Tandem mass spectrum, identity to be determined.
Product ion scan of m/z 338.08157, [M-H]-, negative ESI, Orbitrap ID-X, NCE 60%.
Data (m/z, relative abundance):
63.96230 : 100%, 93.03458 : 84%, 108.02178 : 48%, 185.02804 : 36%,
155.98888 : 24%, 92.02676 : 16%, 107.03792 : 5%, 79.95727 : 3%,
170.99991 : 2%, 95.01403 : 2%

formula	C14H17N3O5S
groups	carboxylic acid, sulfonamide, benzene ring, pyrazole
smiles	CCOc1ccc(S(=O)(=O)NC(C(=O)O)c2cnn(C)c2)cc1
